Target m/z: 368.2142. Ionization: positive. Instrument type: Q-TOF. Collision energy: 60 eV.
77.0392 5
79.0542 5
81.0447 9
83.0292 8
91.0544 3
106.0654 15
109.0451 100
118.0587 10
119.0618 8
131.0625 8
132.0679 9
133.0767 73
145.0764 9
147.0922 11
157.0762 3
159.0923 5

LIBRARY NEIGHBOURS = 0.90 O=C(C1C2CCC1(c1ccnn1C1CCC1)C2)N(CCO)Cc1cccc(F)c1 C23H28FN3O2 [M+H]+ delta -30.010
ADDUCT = [M+H]+
NEUTRAL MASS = 367.2060
CANDIDATE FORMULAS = C12H27F2N9S (-2.4 ppm), C22H26FN3O (+2.5 ppm), C19H30FN3OS (-6.6 ppm); 35 CHNOPSFCl formulas within 10 ppm
FORMULA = C22H26FN3O
SMILES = CN(Cc1ccc(F)cc1)C(=O)C1C2CCC1(c1ccnn1C1CCC1)C2
